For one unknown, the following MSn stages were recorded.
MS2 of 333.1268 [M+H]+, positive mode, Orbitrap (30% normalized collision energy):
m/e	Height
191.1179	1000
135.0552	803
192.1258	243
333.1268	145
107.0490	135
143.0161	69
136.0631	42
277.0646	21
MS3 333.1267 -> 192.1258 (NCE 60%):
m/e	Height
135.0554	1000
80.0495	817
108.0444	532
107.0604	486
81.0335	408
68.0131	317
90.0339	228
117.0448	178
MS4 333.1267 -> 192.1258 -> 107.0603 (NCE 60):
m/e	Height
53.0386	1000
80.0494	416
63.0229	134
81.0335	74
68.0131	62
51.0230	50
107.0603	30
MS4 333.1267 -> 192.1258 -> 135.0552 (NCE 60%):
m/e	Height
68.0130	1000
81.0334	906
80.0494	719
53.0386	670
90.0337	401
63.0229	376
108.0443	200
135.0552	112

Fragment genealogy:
C17H21N2O3S+ -(C6H5O2S)-> C11H16N2O+ -(C5H9O)-> C6H7N2+
C17H21N2O3S+ -(C6H5O2S)-> C11H16N2O+ -(C4H9)-> C7H7N2O+
{"formula": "C17H20N2O3S", "smiles": "CCCCOc1ccc(C=NNS(=O)(=O)c2ccccc2)cc1"}
